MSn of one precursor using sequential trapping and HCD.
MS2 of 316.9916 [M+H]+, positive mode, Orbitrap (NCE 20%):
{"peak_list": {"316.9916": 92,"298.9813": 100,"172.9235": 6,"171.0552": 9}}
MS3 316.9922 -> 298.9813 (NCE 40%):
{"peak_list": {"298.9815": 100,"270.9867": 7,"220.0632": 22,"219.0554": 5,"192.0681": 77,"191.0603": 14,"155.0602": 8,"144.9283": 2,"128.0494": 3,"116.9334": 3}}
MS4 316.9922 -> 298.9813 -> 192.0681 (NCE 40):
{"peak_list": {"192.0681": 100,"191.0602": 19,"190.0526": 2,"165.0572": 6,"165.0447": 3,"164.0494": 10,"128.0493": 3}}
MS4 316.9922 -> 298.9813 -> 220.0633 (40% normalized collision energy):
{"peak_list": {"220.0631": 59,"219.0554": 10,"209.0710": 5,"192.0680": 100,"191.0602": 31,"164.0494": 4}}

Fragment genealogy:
C14H10BrN2O2+ -(H2O)-> C14H8BrN2O+ -(CBrO)-> C13H8N2+
C14H10BrN2O2+ -(H2O)-> C14H8BrN2O+ -(Br)-> C14H8N2O+
1. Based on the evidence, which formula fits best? C14H9BrN2O2
2. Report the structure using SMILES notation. O=C(Nc1cccc2cccnc12)c1ccc(Br)o1
